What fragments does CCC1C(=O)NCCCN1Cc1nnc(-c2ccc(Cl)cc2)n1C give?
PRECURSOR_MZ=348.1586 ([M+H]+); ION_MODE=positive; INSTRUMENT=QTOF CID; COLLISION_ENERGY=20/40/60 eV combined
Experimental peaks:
70.0655|15 "C4H8N+", 72.0811|14 "C4H10N+", 84.0811|50 "C5H10N+", 98.0970|11 "C6H12N+", 127.1237|100 "C7H15N2+", 152.0266|10, 155.1187|21 "C8H15N2O+", 194.0486|26 "C9H9ClN3+", 206.0483|16 "C10H9ClN3+", 249.0904|25 "C12H14ClN4+", 265.1208|2 "C13H18ClN4+", 277.1214|3 "C14H18ClN4+", 320.1642|84 "C16H23ClN5+", 348.1586|31 "C17H23ClN5O+"
CCS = 182.6
